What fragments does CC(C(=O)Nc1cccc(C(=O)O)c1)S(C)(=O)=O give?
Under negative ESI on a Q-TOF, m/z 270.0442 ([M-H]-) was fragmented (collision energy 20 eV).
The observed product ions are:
78.9851 17
107.0149 22
107.0182 12
118.0295 17
162.0207 100
270.0444 6
